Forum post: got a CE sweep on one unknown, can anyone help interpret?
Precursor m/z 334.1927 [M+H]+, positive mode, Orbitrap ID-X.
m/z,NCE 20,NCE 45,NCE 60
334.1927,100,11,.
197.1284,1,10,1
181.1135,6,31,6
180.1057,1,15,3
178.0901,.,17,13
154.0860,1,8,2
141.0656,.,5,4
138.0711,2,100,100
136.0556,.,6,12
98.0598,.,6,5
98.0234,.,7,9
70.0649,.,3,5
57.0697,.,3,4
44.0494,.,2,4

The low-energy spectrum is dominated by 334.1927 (C18H25FN3O2+), the high-energy spectrum by 138.0711 (C8H9FN+).
- Molecular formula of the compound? C18H24FN3O2
- Propose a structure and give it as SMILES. CC(C)CN1C(=O)CC(N2CCN(c3ccc(F)cc3)CC2)C1=O
